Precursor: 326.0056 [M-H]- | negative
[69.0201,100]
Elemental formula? C11H11BrFN5O. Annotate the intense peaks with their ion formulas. 69.0201 CHN4-. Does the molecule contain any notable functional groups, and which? amide, benzene ring, aryl fluoride, aryl bromide. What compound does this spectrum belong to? 3-bromo-5-fluoro-2-methyl-N-[2-(2H-1,2,3,4-tetrazol-2-yl)ethyl]benzamide. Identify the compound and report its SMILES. Cc1c(Br)cc(F)cc1C(=O)NCCn1ncnn1. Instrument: Orbitrap ID-X. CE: NCE 20.
